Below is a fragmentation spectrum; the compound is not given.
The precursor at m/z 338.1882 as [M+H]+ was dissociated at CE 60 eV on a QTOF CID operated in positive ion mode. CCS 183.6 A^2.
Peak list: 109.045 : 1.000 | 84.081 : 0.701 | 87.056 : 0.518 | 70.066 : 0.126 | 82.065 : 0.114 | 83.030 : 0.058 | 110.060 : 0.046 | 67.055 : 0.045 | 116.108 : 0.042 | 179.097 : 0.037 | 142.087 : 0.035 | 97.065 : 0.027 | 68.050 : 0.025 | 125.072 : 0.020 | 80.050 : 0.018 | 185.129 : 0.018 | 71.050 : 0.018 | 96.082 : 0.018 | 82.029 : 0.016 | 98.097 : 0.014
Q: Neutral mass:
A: 337.1802
Q: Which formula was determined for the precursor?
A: C17H25FN3O3+
Q: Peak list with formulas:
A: 116.108 C6H14NO+, 110.060 C6H8NO+, 109.045 C7H6F+, 87.056 C3H7N2O+, 84.081 C5H10N+, 82.065 C5H8N+, 70.066 C4H8N+, 67.055 C5H7+
Q: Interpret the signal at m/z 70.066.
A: C4H8N+
Q: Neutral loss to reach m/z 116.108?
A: C11H11FN2O2
Q: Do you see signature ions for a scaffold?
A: 109.045 = fluorobenzyl, 84.081 = tetrahydropyridinium (piperidine type)
Q: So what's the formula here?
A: C17H24FN3O3
Q: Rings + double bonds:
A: 7
Q: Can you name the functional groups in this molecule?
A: amide; methoxy; urea; benzene ring; piperidine; aryl fluoride
Q: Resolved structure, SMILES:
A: COC1CCCN(C(=O)NCCNC(=O)Cc2ccc(F)cc2)C1
